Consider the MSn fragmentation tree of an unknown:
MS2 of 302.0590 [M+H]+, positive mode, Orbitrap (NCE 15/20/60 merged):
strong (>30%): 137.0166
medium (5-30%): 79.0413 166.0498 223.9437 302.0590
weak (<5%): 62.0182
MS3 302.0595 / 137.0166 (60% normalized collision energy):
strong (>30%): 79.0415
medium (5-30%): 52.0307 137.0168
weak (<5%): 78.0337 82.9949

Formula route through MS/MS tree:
C14H12N3O3S+, minus C8H7NO3 gives C6H5N2S+
Which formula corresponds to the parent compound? C14H11N3O3S. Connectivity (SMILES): N(C(=O)c1ccc2c(c1)OCO2)C(=S)Nc1cccnc1.
